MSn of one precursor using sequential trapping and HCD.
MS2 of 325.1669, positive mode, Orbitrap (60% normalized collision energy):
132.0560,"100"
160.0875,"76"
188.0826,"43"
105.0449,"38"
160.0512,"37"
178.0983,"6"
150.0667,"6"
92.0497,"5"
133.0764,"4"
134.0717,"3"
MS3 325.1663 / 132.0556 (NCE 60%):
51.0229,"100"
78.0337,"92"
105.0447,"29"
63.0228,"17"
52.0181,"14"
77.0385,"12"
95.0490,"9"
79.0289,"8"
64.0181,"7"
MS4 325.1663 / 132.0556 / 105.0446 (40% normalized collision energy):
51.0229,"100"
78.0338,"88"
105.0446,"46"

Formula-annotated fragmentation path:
C18H21N4O2+, minus C11H15NO2 gives C7H6N3+, minus CHN gives C6H5N2+
Adduct	[M+H]+
Formula	C18H20N4O2
Smiles	CCOc1cccc(NC(=O)c2cc3cnn(CC)c3nc2C)c1
